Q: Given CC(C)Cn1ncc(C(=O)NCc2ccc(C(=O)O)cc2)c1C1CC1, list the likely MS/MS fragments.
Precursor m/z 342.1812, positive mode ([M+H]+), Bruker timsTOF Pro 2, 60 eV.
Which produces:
# Intense
107.0495
# Moderate
77.0387, 80.0495, 135.0462
# Faint
79.0547, 81.0446, 109.0757
CCS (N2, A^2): 191.1
